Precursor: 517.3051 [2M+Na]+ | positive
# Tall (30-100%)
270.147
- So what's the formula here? C15H21NO2
- Instrument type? Bruker timsTOF Pro 2
- CE: 40 eV
- CCS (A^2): 239.4
